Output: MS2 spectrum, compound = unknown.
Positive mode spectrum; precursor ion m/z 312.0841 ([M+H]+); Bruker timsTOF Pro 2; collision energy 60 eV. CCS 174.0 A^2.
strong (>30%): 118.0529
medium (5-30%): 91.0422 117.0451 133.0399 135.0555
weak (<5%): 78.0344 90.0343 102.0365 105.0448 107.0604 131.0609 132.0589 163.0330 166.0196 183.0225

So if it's [M+H]+, the molecule itself is 312.0841 - 1.0073 = 311.0768 Da.
There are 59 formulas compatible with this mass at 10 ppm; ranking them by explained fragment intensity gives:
C13H17N3O2S2 +1.9 ppm, 99%
C8H12F3N7OS -2.5 ppm, 96%
C9H13F3N5O2P +3.0 ppm, 95%
C10H10FN7O4 -3.2 ppm, 93%
Preferred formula C13H17N3O2S2 -- +1.9 ppm, RDBE 7, strongest fragment support.
The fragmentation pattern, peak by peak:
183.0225 C7H7N2O2S+, loss of C6H11NS
118.0529 C7H6N2+, loss of C6H12NO2S2
117.0451 C7H5N2+, loss of C6H13NO2S2
Compound: 2,3-dimethyl-4-{1H-pyrrolo[2,3-b]pyridine-3-sulfonyl}thiomorpholine. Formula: C13H17N3O2S2. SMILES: CC1SCCN(S(=O)(=O)c2c[nH]c3ncccc23)C1C.
